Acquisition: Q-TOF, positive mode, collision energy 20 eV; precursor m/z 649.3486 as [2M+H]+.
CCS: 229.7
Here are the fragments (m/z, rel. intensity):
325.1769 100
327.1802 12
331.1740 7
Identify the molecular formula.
C17H20N6O
Fragment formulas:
325.1769 C17H21N6O+
